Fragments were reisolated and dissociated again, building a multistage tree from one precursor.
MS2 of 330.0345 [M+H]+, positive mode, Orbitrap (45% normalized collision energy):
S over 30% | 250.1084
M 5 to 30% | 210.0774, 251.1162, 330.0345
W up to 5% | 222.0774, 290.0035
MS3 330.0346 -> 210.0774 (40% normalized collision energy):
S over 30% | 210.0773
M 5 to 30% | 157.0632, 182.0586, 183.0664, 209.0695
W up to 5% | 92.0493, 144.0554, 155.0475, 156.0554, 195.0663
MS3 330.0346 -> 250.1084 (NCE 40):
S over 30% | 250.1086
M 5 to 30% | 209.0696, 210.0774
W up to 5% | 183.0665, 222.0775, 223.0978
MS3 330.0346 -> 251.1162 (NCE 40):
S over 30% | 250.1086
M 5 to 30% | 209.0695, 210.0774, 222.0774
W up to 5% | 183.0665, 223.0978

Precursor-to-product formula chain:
C14H13BrN5+ -(C3H5Br)-> C11H8N5+
C14H13BrN5+ -(BrH)-> C14H12N5+
C14H13BrN5+ -(Br)-> C14H13N5+
{"formula": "C14H12BrN5", "smiles": "Brc1ccccc1Nc1ncnc2c1ncn2C1CC1"}
